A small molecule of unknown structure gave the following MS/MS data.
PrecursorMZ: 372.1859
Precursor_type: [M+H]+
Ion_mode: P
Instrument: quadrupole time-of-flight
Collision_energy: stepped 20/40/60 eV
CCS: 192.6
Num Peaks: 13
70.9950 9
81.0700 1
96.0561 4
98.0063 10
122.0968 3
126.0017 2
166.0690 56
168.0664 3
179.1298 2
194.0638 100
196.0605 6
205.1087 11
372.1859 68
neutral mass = 371.1780
fragments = 205.1087 C10H13N4O+, 194.0638 C10H12NOS+, 166.0690 C9H12NS+, 98.0063 C4H4NS+, 96.0561 C4H6N3+
formula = C19H25N5OS
groups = amide, aniline nitrogen, piperidine, thiazole
name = N-[1-(2-cyclopentyl-4-methyl-1,3-thiazole-5-carbonyl)piperidin-4-yl]pyridazin-3-amine
smiles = C1CC(Nc2cccnn2)CCN1C(=O)c1sc(C2CCCC2)nc1C
